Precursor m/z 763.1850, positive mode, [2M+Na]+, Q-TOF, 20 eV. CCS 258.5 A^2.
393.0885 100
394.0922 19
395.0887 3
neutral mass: 370.0987
formula: C19H18N2O4S
precursor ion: C38H36N4NaO8S2+
